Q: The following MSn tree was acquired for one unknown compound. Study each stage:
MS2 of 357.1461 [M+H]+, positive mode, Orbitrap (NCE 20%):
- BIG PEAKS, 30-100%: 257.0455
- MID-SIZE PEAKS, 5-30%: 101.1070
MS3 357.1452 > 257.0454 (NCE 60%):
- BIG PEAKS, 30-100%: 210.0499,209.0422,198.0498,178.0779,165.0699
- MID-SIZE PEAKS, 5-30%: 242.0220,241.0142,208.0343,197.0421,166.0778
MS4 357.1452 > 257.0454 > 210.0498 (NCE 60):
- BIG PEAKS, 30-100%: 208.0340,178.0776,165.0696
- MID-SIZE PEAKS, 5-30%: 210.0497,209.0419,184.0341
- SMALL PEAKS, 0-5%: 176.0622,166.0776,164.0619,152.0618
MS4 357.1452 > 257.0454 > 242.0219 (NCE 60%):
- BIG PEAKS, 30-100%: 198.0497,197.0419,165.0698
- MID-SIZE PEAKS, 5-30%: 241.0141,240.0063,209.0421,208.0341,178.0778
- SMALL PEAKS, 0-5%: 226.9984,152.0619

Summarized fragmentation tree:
C20H25N2S2+ -(C5H12N2)-> C15H13S2+ -(CH3S)-> C14H10S+
C20H25N2S2+ -(C5H12N2)-> C15H13S2+ -(CH3)-> C14H10S2+
{"formula": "C20H24N2S2", "smiles": "CSc1ccc2c(c1)C(N1CCN(C)CC1)Cc1ccccc1S2"}
